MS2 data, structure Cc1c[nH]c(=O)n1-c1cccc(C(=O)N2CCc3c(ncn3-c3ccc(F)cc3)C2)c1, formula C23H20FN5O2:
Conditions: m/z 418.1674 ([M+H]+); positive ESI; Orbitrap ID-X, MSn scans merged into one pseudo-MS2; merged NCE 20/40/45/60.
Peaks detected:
over 30%:
173.0710 / 201.0657 / 201.0823 / 219.0765 / 418.1671
5 to 30%:
53.0385 / 91.0541 / 95.0491 / 103.0541 / 105.0446 / 117.0572 / 118.0650 / 130.0651 / 145.0759 / 189.0822 / 191.0814 / 200.0744
up to 5%:
104.0494 / 131.0729 / 133.0521
